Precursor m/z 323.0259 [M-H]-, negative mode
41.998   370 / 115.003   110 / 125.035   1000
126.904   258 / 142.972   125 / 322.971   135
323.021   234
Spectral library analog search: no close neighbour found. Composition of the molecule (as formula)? C14H13ClN2O3S. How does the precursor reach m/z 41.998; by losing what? C13H12ClNO2S. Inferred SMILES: COc1ccc2c(Cl)c(C(=O)NNC(=O)C3CC3)sc2c1. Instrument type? Orbitrap ID-X. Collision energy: stepped or merged NCE 20/30/60.
